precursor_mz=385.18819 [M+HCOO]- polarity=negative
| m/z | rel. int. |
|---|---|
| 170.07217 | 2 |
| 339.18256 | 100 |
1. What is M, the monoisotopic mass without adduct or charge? 340.1899
2. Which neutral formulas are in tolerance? C19H24N4O2 (+0.2 ppm), C15H29FO7 (+0.8 ppm), C16H33FO2S2 (-1.8 ppm), C11H28N6O4S (+2.1 ppm), C13H30Cl2N6 (-2.7 ppm); 19 CHNOPSFCl formulas within 5 ppm
3. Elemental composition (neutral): C19H24N4O2
4. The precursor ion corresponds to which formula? C20H25N4O4-
5. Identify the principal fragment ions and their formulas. 339.18256 C19H23N4O2-
6. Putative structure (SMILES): O=C(COC1CCCCC1)N1CCc2[nH]cnc2C1c1cccnc1
7. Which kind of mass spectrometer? Orbitrap ID-X
8. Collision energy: NCE 15
